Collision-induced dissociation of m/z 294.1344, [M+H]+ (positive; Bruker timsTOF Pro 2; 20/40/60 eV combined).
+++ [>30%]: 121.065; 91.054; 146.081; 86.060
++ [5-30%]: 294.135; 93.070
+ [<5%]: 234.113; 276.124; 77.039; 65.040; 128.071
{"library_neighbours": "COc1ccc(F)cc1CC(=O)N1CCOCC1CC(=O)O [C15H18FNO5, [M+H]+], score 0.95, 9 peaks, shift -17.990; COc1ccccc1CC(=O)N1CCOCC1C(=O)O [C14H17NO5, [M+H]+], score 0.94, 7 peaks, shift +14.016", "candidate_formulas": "C16H23NS2 (-0.2 ppm), C11H15F4N5 (+2.6 ppm), C15H19NO5 (+2.7 ppm), C10H20ClF4N3 (-3.6 ppm), C13H24FNOS2 (-4.1 ppm); 23 CHNOPSFCl formulas within 10 ppm", "formula": "C15H19NO5", "diagnostic_ions": "91.054 = benzyl/tropylium", "groups": "carboxylic acid; amide; methoxy; benzene ring; morpholine", "name": "2-{4-[2-(2-methoxyphenyl)acetyl]morpholin-3-yl}acetic acid", "smiles": "COc1ccccc1CC(=O)N1CCOCC1CC(=O)O"}
